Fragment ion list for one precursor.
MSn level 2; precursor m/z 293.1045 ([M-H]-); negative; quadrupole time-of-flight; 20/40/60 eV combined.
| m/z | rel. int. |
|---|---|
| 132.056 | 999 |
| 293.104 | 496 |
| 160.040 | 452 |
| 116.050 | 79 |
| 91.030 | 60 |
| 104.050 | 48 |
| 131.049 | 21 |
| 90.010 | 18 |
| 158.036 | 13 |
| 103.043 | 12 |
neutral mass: 294.1117
precursor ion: C16H13N4O2-
fragments: 160.040 C9H6NO2-, 132.056 C7H6N3-, 116.050 C8H6N-, 104.050 C7H6N-
formula: C16H14N4O2
smiles: O=C(CNC(=O)c1ccccc1)Nc1cccc2[nH]ncc12
